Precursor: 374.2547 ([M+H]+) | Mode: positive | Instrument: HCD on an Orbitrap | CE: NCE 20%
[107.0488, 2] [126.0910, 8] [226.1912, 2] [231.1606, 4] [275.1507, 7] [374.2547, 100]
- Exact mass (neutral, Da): 373.2478
- Assigned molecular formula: C20H31N5O2
- Ion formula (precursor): C20H32N5O2+
- Please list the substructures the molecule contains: amide, urea, piperidine, pyrrolidine, imidazole
- What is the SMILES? CC1CCN(C(=O)N2CC(CNC(=O)C3CC3)C(c3cncn3C)C2)CC1
